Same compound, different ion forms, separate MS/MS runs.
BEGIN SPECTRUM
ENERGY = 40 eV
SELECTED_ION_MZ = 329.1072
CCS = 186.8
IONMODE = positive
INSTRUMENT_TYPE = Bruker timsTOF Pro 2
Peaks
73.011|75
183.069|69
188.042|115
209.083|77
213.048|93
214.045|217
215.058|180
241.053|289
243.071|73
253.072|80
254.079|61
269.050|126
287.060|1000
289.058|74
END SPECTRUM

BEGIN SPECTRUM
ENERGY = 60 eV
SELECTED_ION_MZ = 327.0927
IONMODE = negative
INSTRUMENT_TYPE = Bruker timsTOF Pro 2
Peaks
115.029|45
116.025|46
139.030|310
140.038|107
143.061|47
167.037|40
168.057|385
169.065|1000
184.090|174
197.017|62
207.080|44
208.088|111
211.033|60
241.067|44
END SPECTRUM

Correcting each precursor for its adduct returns 328.0999 from 329.1072 as [M+H]+; 328.1000 from 327.0927 as [M-H]-.
- Molecular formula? C16H16N4O2S
- Peak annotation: from the [M+H]+ precursor, 287.060 C13H11N4O2S+, 269.050 C13H9N4OS+, 243.071 C12H11N4S+
- What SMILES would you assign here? Cc1cnc(C=Cc2cc(C(=O)O)c3cnn(C(C)C)c3n2)s1
